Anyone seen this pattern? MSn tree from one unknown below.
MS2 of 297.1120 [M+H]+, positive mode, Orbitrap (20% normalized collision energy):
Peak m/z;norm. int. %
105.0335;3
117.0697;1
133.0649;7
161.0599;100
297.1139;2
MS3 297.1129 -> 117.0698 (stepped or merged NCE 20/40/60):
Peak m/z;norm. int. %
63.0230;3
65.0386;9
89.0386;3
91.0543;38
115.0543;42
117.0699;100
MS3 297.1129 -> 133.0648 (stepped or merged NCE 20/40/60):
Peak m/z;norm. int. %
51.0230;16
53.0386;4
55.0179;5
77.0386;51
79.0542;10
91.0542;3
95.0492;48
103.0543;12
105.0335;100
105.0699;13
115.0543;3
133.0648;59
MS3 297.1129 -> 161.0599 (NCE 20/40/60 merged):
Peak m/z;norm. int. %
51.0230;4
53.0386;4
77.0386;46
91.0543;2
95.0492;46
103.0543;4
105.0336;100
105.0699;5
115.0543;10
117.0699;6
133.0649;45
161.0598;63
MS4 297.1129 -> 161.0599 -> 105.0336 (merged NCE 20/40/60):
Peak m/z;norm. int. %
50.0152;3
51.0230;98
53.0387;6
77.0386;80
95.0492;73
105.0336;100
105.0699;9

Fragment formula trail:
C18H17O4+ -(C9H8O4)-> C9H9+
C18H17O4+ -(C9H8O3)-> C9H9O+
C18H17O4+ -(C8H8O2)-> C10H9O2+ -(C3H4O)-> C7H5O+
Formula: C18H16O4
Smiles: O=C(CCC(=O)c1ccc2c(c1)OCCO2)c1ccccc1
Name: Dalosirvat
